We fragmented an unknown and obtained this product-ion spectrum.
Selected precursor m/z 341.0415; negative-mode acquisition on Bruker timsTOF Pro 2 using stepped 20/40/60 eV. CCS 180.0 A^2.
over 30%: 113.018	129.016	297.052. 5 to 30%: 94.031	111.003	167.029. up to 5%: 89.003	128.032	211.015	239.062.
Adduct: [M-H]-
Neutral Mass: 342.0486
Precursor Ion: C14H11F2N2O4S-
Fragments: 297.052 C13H11F2N2O2S-, 129.016 C6H3F2O-, 113.018 C4H5N2S-
Neutral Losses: CO2 (carbon dioxide) to 297.052
Formula: C14H12F2N2O4S
Rdbe: 9
Groups: carboxylic acid; amide; benzene ring; thiazole; aryl fluoride
Smiles: CC(Oc1ccc(F)c(F)c1)C(=O)NCc1nc(C(=O)O)cs1
